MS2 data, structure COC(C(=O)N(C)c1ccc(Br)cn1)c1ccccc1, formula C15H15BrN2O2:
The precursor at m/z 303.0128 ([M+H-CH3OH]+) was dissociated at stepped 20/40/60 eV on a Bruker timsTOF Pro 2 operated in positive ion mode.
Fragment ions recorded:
m/z: 77.0393 Int.: 2 | m/z: 91.0547 Int.: 10 | m/z: 103.0543 Int.: 4 | m/z: 118.0529 Int.: 2 | m/z: 118.0660 Int.: 4 | m/z: 119.0728 Int.: 3 | m/z: 154.0655 Int.: 3 | m/z: 155.9450 Int.: 9 | m/z: 156.9524 Int.: 3 | m/z: 167.0743 Int.: 3 | m/z: 169.9608 Int.: 3 | m/z: 195.0924 Int.: 6 | m/z: 224.0953 Int.: 4 | m/z: 224.9663 Int.: 2 | m/z: 275.0183 Int.: 37 | m/z: 303.0128 Int.: 100
CCS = 155.9
